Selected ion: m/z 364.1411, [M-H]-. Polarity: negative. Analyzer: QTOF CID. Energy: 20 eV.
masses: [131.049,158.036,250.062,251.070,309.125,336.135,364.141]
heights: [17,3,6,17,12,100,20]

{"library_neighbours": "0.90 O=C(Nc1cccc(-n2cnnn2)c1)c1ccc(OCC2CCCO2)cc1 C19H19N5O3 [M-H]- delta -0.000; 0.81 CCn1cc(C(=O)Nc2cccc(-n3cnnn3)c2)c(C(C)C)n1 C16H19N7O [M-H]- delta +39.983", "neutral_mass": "365.1488", "candidate_formulas": "C19H19N5O3 (-1.1 ppm), C18H27Cl2F2N (-1.3 ppm), C14H28ClN5S2 (+2.5 ppm), C13H21F2N5O5 (-7.4 ppm); 72 CHNOPSFCl formulas within 10 ppm", "formula": "C19H19N5O3", "rdbe": "13", "smiles": "C1(COc2ccc(C(=O)Nc3ccc(-n4cnnn4)cc3)cc2)CCCO1"}
